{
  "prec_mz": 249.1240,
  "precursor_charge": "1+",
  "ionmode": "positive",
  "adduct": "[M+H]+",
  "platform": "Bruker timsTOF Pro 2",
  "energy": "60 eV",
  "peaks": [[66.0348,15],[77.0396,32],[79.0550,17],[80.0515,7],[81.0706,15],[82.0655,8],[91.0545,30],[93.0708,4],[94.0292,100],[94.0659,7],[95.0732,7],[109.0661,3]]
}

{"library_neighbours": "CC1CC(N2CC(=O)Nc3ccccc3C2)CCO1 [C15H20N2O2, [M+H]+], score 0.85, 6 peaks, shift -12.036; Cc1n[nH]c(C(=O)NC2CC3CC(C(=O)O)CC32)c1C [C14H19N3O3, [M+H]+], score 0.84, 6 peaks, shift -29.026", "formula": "C13H16N2O3", "fragments": "94.0292 C5H4NO+, 91.0545 C7H7+, 77.0396 C6H5+", "smiles": "O=C(O)C1CC12CCN(C(=O)c1ccc[nH]1)CC2"}
